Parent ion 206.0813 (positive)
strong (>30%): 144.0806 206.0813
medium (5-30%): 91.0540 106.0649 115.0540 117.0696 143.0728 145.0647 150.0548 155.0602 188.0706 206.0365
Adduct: [M+H]+. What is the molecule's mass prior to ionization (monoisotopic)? 205.0739. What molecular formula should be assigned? C11H11NO3. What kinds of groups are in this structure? carboxylic acid; lactam; benzene ring. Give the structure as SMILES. O=C1CCCc2cc(C(=O)O)ccc2N1. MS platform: Orbitrap ID-X. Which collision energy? NCE 20/45/60 merged.
